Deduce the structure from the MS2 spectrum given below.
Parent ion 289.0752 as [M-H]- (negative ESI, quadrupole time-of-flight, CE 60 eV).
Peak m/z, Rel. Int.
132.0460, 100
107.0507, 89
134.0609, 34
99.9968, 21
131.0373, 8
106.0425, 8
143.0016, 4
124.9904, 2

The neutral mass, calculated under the [M-H]- assumption, is 289.0752 + 1.0073 = 290.0825 Da.
Elemental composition C15H15ClN2O2 (+0.9 ppm, RDBE 9), picked from 50 formulas within 10 ppm.
Which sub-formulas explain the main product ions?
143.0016 C5H4ClN2O-, loss of C10H10O
134.0609 C8H8NO-, loss of C7H6ClNO
132.0460 C8H6NO-, loss of C7H8ClNO
131.0373 C5H8ClN2-, loss of C10H6O2
107.0507 C7H7O-, loss of C8H7ClN2O
99.9968 C4H3ClN-, loss of C11H11NO2
Here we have 4-chloro-N-[(4S)-8-methyl-3,4-dihydro-2H-1-benzopyran-4-yl]-1H-pyrrole-2-carboxamide, C15H15ClN2O2, whose SMILES is Cc1cccc2c1OCCC2NC(=O)c1cc(Cl)c[nH]1.
